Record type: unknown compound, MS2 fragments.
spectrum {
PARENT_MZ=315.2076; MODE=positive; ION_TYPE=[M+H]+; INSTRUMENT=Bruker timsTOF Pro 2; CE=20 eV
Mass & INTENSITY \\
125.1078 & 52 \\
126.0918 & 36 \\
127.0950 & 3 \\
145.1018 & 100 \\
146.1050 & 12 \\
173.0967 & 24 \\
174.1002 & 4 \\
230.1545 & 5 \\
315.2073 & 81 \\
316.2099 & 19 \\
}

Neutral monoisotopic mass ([M+H]+): 315.2076 - 1.0073 = 314.2003 Da
There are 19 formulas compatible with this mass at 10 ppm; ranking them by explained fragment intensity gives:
C19H26N2O2 +2.8 ppm, 85%
C12H23FN8O +7.8 ppm, 76%
C12H26N8S +0.7 ppm, 60%
C14H24F2N6 -8.7 ppm, 60%
C9H24F2N8O2 +4.1 ppm, 51%
Fragment-based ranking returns C19H26N2O2; error = +2.8 ppm, RDBE = 8.
Fragment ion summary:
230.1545 C15H20NO+, loss of C4H7NO
173.0967 C12H13O+, loss of C7H14N2O
145.1018 C11H13+, loss of C8H14N2O2
126.0918 C7H12NO+, loss of C12H15NO
125.1078 C7H13N2+, loss of C12H14O2
The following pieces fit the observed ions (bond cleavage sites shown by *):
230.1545 *CC(C)NC(=O)C1(c2cc(C)cc(C)c2)CC1
173.0967 *C(=O)C1(c2cc(C)cc(C)c2)CC1
145.1018 *C1(c2cc(C)cc(C)c2)CC1
126.0918 *C(C)CN1CCCC1=O
ID: Cc1cc(C)cc(C2(C(=O)NC(C)CN3CCCC3=O)CC2)c1  FORMULA: C19H26N2O2
